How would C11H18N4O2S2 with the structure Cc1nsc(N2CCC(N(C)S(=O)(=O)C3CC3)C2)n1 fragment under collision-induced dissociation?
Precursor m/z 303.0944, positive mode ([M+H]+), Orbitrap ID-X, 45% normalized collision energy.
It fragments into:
[303.095,16](C11H19N4O2S2+) [168.059,71](C7H10N3S+) [157.067,4](C6H11N3S+) [142.043,4](C5H8N3S+) [129.035,4](C4H7N3S+) [128.028,21](C4H6N3S+) [127.032,23](C5H7N2S+) [100.021,21](C4H6NS+) [95.060,20](C5H7N2+) [94.052,5] [83.073,4](C5H9N+) [82.065,4](C5H8N+) [74.006,4](C2H4NS+) [73.011,4] [70.065,100](C4H8N+) [68.049,16](C4H6N+)
